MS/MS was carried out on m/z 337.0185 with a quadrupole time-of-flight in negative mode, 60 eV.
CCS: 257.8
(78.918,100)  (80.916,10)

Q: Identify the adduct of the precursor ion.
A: [M-H]-
Q: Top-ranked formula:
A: C14H15BrN2O3
Q: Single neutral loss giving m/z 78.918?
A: C14H14N2O3
Q: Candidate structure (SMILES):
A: Cc1nocc1CNC(C)(C(=O)O)c1cccc(Br)c1
